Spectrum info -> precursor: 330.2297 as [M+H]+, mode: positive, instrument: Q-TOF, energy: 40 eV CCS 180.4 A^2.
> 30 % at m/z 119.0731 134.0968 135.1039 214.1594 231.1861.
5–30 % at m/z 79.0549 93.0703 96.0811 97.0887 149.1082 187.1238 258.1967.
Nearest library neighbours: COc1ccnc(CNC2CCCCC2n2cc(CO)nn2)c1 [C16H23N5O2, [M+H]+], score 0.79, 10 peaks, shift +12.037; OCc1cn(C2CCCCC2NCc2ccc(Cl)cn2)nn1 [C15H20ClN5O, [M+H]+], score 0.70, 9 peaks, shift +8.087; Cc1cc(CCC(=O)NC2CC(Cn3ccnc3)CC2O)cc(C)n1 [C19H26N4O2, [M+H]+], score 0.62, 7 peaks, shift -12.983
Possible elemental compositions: C18H27N5O (+2.6 ppm), C17H32ClN3O (-2.9 ppm), C12H29F2N5O3 (-4.3 ppm); 10 CHNOPSFCl formulas within 10 ppm
Molecular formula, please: C18H27N5O
Structure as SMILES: CC(C)c1cccc(CNC2CCCCC2n2cc(CO)nn2)n1
Compound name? {1-[(1R,2S)-2-({[6-(propan-2-yl)pyridin-2-yl]methyl}amino)cyclohexyl]-1H-1,2,3-triazol-4-yl}methanol
